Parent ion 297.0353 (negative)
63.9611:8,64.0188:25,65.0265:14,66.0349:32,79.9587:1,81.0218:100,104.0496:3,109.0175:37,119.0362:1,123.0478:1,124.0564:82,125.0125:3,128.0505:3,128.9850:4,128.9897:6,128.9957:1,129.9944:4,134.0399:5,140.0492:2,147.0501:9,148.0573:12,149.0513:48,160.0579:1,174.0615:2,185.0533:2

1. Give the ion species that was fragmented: [M-H]-
2. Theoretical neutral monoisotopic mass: 298.0424
3. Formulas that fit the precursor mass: C10H5F3N6O2 (-0.1 ppm), C12H11FN2O4S (+0.7 ppm), C12H9ClF2N4O (-2.4 ppm), C10H17Cl2N2O2P (+7.1 ppm), C12H11F5OS (-8.4 ppm); 69 CHNOPSFCl formulas within 10 ppm
4. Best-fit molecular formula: C12H11FN2O4S
5. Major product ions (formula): 124.0564 C7H7FN-, 81.0218 C4H3NO-, 66.0349 C4H4N-, 64.0188 C4H2N-, 63.9611 O2S-
6. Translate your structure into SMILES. c1(NS(=O)(=O)c2c[nH]c(C(=O)O)c2)ccc(F)cc1C
7. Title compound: 4-[(4-fluoro-2-methylphenyl)sulfamoyl]-1H-pyrrole-2-carboxylic acid
8. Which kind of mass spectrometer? Bruker timsTOF Pro 2
9. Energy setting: 60 eV
10. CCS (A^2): 157.6
